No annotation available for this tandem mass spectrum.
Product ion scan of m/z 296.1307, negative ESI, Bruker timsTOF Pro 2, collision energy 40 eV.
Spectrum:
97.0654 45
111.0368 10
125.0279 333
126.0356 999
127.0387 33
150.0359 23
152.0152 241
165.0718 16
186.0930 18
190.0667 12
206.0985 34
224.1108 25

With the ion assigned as [M-H]-, the free molecule has mass 296.1307 + 1.0073 = 297.1380.
Of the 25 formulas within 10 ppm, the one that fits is C15H20FNO4 (+1.1 ppm, RDBE 6).
Proposed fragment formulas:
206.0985 C12H13FNO-, loss of C3H6O3
152.0152 C7H3FNO2-, loss of C8H16O2
126.0356 C6H5FNO-, loss of C9H14O3
125.0279 C6H4FNO-, loss of C9H15O3
97.0654 C6H9O-, loss of C9H10FNO3
Fragment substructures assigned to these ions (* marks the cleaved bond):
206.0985 *CC(C)(C)CC(=O)Nc1ccc(F)cc1*
152.0152 *Oc1cc(F)ccc1NC(*)=O
126.0356 *Nc1ccc(F)cc1O*
125.0279 *Nc1ccc(F)cc1O*
This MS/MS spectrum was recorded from CCOc1cc(F)ccc1NC(=O)CC(C)(C)CC(=O)O, which has the formula C15H20FNO4.
